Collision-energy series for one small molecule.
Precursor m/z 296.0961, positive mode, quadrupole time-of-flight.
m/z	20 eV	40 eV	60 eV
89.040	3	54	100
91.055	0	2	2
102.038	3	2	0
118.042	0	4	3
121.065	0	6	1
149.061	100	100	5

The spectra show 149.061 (C9H9O2+) as the strongest signal at low energy, with 89.040 (C7H5+) taking its place at high energy.
Adduct: [M+H]+
Fragments: 149.061 C9H9O2+, 89.040 C7H5+
Formula: C14H17NO4S
Smiles: c1cc(COC)ccc1C(=O)NC1(C(=O)O)CCSC1
